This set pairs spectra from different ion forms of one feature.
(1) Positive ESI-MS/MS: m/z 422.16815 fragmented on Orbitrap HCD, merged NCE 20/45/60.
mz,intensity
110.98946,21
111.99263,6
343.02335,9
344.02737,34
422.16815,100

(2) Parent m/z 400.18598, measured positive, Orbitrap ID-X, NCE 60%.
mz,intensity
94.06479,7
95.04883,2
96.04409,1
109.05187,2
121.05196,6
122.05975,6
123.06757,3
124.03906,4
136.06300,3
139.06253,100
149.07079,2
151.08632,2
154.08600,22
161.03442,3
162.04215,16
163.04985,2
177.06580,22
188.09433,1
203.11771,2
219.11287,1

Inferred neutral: 399.1789 from 422.16815 as [M+Na]+; 399.1787 from 400.18598 as [M+H]+
{"formula": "C21H25N3O5", "fragments": "from the [M+H]+ precursor, 177.06580 C9H9N2O2+; 162.04215 C8H6N2O2+; 154.08600 C8H12NO2+; 139.06253 C7H9NO2+; 94.06479 C6H8N+", "smiles": "COc1cccc(NC(=O)Nc2ccc3c(c2)N(C)C(=O)C(C)(C)CO3)c1OC"}
